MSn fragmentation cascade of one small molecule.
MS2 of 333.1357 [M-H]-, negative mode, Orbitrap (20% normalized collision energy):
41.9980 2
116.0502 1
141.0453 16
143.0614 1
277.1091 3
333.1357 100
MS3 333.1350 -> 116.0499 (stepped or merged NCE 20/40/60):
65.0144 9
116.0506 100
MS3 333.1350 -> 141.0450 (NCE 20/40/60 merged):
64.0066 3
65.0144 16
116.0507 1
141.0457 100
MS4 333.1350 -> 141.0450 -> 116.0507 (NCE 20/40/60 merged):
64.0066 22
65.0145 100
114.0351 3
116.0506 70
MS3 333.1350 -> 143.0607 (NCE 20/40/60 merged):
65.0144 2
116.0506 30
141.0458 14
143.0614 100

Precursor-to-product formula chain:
C19H17N4O2- -(C11H11N3O2)-> C8H6N-
C19H17N4O2- -(C10H12N2O2)-> C9H5N2-
C19H17N4O2- -(C10H10N2O2)-> C9H7N2-
1. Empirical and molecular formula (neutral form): C19H18N4O2
2. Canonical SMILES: CCC(=O)Nc1ccc(C(=O)NN=Cc2c[nH]c3ccccc23)cc1
3. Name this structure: N-(4-{[2-(1H-indol-3-ylmethylene)hydrazino]carbonyl}phenyl)propanamide
